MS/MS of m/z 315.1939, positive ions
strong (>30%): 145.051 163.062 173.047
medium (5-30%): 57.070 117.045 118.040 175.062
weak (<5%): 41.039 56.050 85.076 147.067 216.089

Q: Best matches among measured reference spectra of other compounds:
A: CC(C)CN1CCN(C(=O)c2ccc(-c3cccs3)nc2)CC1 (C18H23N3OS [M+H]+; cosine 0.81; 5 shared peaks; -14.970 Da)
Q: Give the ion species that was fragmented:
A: [M+H]+
Q: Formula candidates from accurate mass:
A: C15H27ClN4O (-2.3 ppm), C16H22N6O (+3.5 ppm), C10H24F2N6O3 (-3.7 ppm); 10 CHNOPSFCl formulas within 5 ppm
Q: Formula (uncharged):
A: C16H22N6O
Q: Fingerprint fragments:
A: 57.070 = butyl cation
Q: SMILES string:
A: CC(C)(C)N1CCN(C(=O)c2ccc(-c3nc[nH]n3)nc2)CC1
Q: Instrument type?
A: Orbitrap ID-X
Q: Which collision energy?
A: NCE 60%
